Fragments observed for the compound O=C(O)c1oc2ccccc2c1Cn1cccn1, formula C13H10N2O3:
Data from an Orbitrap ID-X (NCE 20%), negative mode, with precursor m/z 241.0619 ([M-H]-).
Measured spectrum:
197.072 (100), 170.061 (10), 169.066 (10), 67.030 (4)
